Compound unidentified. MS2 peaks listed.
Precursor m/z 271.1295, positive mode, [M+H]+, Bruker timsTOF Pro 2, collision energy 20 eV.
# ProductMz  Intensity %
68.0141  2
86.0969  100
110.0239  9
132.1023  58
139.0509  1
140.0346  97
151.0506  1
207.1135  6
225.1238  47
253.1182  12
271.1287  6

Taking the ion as [M+H]+, the neutral mass is 271.1295 - 1.0073 = 270.1222 Da.
Q: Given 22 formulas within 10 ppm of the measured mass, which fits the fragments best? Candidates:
C9H19FN2O6 -1.8 ppm, 67%
C12H18N2O5 +2.4 ppm, 100%
C10H20F2N2O2S +3.2 ppm, 95%
Since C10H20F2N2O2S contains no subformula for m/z 207.1135, and C12H18N2O5 yields C11H15N2O2+, the latter is preferred.
Note: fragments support C12H18N2O5 best. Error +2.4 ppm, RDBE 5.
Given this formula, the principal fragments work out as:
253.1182 C12H17N2O4+, loss of water (H2O)
225.1238 C11H17N2O3+, loss of formic acid (or H2O + CO) (CH2O2)
140.0346 C6H6NO3+, loss of C6H13NO2
132.1023 C6H14NO2+, loss of C6H5NO3
86.0969 C5H12N+, loss of C7H7NO5; leucine/isoleucine immonium
Fragment-to-structure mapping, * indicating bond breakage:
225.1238 *C(CC(C)C)NC(=O)c1c(CO)noc1C
140.0346 *C(=O)c1c(CO)noc1C
132.1023 *NC(CC(C)C)C(=O)O
86.0969 *NC(*)CC(C)C
Our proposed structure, Cc1onc(CO)c1C(=O)NC(CC(C)C)C(=O)O, matches the formula C12H18N2O5.
